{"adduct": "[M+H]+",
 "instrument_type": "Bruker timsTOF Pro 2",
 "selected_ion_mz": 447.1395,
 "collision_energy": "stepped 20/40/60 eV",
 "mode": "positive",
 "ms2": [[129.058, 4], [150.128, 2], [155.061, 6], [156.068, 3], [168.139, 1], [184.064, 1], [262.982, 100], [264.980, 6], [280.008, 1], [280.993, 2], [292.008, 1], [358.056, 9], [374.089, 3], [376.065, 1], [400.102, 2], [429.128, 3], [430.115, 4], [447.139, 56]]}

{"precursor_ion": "C21H28BrN4O2+", "formula": "C21H27BrN4O2", "groups": "amide; primary amine; benzene ring; piperidine; pyrazole; aryl bromide", "name": "2-{1-[1-(2-bromophenyl)-5-methyl-1H-pyrazole-3-carbonyl]piperidin-3-yl}oxan-4-amine", "smiles": "Cc1cc(C(=O)N2CCCC(C3CC(N)CCO3)C2)nn1-c1ccccc1Br"}
